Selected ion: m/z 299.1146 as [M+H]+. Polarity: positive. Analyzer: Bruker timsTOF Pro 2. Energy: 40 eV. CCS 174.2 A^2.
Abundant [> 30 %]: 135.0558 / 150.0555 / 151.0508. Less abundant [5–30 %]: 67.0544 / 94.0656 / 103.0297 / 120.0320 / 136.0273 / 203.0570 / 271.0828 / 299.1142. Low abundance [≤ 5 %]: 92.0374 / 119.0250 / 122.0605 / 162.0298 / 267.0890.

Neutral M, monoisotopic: 298.1066
Predicted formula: C15H14N4O3
Major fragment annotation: 271.0828 C13H11N4O3+; 162.0298 C7H4N3O2+; 122.0605 C7H8NO+; 94.0656 C6H8N+
Molecular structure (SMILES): c1nc(OC)ccc1-c1noc(-c2noc3c2CCCC3)n1
